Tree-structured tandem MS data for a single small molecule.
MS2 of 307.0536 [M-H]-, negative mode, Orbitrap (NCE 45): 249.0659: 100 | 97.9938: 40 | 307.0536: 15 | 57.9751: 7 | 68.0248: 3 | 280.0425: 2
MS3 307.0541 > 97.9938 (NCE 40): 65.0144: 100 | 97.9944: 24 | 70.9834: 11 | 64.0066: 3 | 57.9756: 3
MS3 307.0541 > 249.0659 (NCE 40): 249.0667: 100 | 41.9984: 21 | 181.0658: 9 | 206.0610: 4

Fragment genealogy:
C17H11N2O2S- -(C14H9O2)-> C3H2N2S-
C17H11N2O2S- -(C2H2S)-> C15H9N2O2-
FORMULA: C17H12N2O2S
SMILES: O=C(Nc1nccs1)c1ccc(C(=O)c2ccccc2)cc1
